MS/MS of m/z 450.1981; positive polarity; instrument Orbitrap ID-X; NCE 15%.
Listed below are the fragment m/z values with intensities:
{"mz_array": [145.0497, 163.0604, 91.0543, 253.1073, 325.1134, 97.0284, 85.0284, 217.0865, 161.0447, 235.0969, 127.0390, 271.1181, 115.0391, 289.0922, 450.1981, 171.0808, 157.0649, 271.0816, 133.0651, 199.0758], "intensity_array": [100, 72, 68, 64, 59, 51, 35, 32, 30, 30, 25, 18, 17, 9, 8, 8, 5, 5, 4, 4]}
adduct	[M+NH4]+
neutral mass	432.1632
formula	C19H28O11
rdbe	6
groups	alcohol, glycoside, benzene ring
smiles	C1(CO)OC(OCC2OC(OCc3ccccc3)C(O)C(O)C2O)C(O)C(O)C1O
name	Benzyl gentiobioside
